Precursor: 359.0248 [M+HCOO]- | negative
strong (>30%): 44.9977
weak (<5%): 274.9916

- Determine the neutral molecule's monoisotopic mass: 314.0266
- Molecular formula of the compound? C12H15BrN2O3
- Formula, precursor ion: C13H16BrN2O5-
- Ring/double-bond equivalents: 6
- Structure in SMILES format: CCC1(O)CN(C(=O)Cn2cc(Br)ccc2=O)C1
- Instrument: Orbitrap ID-X
- CE: NCE 15%
